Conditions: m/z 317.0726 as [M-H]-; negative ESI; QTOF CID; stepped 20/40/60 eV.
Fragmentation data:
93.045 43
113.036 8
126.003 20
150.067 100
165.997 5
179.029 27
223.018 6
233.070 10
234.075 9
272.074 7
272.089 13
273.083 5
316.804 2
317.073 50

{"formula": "C14H14N4O3S", "smiles": "c1cnccc1NC(=O)CNC(=O)CNC(=O)c1cccs1"}
